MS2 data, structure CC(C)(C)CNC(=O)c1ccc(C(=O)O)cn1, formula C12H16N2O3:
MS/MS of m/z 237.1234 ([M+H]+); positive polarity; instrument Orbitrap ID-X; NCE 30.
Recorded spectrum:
mz: [237.1237,209.1288,167.0453,149.0347,140.0343,71.0854,43.0543,41.0386]
intensity: [24,3,100,64,35,97,36,19]
annotation: ["C12H17N2O3+","C11H17N2O2+","C7H7N2O3+","C7H5N2O2+",null,"C5H11+","C3H7+","C3H5+"]
